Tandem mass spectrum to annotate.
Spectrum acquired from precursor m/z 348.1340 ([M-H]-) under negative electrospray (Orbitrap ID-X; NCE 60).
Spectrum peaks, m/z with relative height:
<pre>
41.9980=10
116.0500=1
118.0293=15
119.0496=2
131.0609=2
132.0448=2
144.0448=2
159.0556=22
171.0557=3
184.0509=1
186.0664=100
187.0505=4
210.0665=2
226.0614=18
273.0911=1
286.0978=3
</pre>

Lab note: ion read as [M-H]-, so M = 348.1340 + 1.0073 = 349.1413 Da.
Candidate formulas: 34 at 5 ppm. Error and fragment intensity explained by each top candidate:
C13H16FN9O2 +0.5 ppm, 99%
C14H20N7O2P -1.0 ppm, 99%
C20H19N3O3 -3.9 ppm, 100%
Fragment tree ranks C20H19N3O3 first (-3.9 ppm, RDBE 13).
Which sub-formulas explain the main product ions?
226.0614 C12H8N3O2-, loss of C8H10O
186.0664 C10H8N3O-, loss of C10H10O2
171.0557 C10H7N2O-, loss of C10H11NO2
41.9980 CNO-, loss of C19H18N2O2; cyanate
Candidate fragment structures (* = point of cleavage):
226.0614 *CC(=O)Nc1cnc(-c2cccc(O)c2)nc1
186.0664 *Nc1cnc(-c2cccc(O)c2)nc1
171.0557 *c1cnc(-c2cccc(O)c2)nc1
The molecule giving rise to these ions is COc1ccccc1CCC(=O)Nc1cnc(-c2cccc(O)c2)nc1 (C20H19N3O3).
